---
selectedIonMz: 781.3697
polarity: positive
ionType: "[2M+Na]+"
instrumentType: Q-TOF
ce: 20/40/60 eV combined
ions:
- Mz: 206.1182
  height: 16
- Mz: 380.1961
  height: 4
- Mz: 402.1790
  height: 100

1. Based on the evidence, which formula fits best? C22H25N3O3
2. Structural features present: methoxy; tertiary amine; benzene ring
3. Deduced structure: COc1ccc2c(c1)OCCN(C(C)c1nnc(-c3ccc(C)c(C)c3)o1)C2
